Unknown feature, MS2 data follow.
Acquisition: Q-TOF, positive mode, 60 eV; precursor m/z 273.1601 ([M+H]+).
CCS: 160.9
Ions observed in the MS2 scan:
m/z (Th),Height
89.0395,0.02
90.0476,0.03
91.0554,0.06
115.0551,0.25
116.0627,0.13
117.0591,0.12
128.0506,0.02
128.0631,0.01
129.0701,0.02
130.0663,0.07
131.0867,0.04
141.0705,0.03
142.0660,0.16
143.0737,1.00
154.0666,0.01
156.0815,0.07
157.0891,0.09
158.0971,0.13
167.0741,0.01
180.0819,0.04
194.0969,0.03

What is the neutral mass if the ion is [M+H]+? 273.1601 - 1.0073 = 272.1528 Da.
At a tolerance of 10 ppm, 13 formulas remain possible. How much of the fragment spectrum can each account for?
C7H22FN6O2P +0.9 ppm, 46%
C16H20N2O2 +1.3 ppm, 92%
C9H17FN8O +6.9 ppm, 85%
Top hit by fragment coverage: C16H20N2O2 [+1.3 ppm, RDBE 8]
Can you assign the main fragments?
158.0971 C11H12N+, loss of C5H9NO2
157.0891 C11H11N+, loss of C5H10NO2
156.0815 C11H10N+, loss of C5H11NO2
143.0737 C10H9N+, loss of C6H12NO2
142.0660 C10H8N+, loss of C6H13NO2
130.0663 C9H8N+, loss of C7H13NO2; indolylmethyl (quinolinium)
117.0591 C8H7N+, loss of C8H14NO2
115.0551 C9H7+, loss of C7H14N2O2
Rough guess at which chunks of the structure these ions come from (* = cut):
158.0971 *CCc1c[nH]c2c(C)cccc12
157.0891 *CCc1c[nH]c2c(C)cccc12
156.0815 *CCc1c[nH]c2c(C)cccc12
143.0737 *Cc1c[nH]c2c(C)cccc12
Candidate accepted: [nH]1cc(CCNC(=O)C2(O)CCC2)c2cccc(C)c12, C16H20N2O2.
